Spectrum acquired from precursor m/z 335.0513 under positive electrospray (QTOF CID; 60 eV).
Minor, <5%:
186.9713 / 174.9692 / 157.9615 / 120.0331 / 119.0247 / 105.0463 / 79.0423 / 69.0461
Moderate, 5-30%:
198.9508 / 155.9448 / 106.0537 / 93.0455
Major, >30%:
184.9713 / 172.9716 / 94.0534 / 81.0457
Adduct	[M+H]+
Formula	C14H15BrN4O
Smiles	O=C(CC1CC1)N(Cc1ncc[nH]1)c1cncc(Br)c1
